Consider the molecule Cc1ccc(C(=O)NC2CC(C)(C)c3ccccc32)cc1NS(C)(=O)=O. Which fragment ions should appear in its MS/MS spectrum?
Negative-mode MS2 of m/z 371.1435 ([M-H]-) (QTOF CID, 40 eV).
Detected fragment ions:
mz,intensity
78.986,100
371.143,99
293.165,96
292.158,60
147.057,44
63.962,11
76.970,8
158.098,8
Ion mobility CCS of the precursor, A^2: 198.9
